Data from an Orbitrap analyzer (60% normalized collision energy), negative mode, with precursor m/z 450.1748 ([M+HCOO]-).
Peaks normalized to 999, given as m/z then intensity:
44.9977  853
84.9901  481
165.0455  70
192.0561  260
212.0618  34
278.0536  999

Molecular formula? C20H22F3N5O. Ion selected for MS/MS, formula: C21H23F3N5O3-. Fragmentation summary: 192.0561 C12H6N3-, 84.9901 CF3O-. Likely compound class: Azoles / Imidazoles. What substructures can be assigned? tertiary amine, benzene ring, piperidine, imidazole, trifluoromethyl. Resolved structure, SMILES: CN1CCC(CNc2ccc3ncc(-c4cccc(OC(F)(F)F)c4)n3n2)CC1.
